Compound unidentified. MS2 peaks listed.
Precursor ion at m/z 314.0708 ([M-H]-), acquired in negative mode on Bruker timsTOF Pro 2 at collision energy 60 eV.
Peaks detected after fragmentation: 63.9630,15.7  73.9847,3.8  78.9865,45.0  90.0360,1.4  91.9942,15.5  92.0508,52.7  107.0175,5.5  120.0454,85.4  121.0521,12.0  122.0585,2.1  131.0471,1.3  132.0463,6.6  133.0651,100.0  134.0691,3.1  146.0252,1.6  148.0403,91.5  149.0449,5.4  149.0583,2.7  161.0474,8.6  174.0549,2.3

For [M-H]- the neutral molecule weighs 314.0708 + 1.0073 = 315.0781.
Formula: C13H17NO6S, +1.3 ppm, RDBE 6 (one of 56 candidates at 10 ppm).
Can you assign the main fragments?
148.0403 C8H6NO2-, loss of C5H10O4S
133.0651 C9H9O-, loss of C4H7NO5S
120.0454 C7H6NO-, loss of C6H10O5S
92.0508 C6H6N-, loss of C7H10O6S
91.9942 C2H4O2S-, loss of C11H12NO4
78.9865 CH3O2S-, loss of C12H13NO4
63.9630 O2S-, loss of C13H16NO4
Fragment-to-structure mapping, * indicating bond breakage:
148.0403 *Oc1ccc(NC(*)=O)c(C)c1
120.0454 *Nc1ccc(O*)cc1C
78.9865 *S(C)(=O)=O
Structure: Cc1cc(OCC(=O)O)ccc1NC(=O)C(C)S(C)(=O)=O (C13H17NO6S).
